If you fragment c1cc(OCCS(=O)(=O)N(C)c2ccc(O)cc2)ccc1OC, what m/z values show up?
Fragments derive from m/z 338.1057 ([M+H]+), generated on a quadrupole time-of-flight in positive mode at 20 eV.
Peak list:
**strong [>30%]** 123.0678 [C7H9NO+]; 150.0918
**medium [5-30%]** 122.0593 [C7H8NO+]; 135.0670; 214.0527 [C9H12NO3S+]; 274.1430; 338.1065 [C16H20NO5S+]
**weak [<5%]** 125.0152; 214.0488
Collision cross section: 174.4
